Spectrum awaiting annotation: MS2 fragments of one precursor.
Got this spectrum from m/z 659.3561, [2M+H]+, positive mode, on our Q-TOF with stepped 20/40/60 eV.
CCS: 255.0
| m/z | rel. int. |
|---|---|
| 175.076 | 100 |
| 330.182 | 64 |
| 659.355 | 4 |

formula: C18H23N3O3
smiles: COc1ccc(C(=O)N2CCC3C(C2)NC(=O)N3C)cc1C1CC1
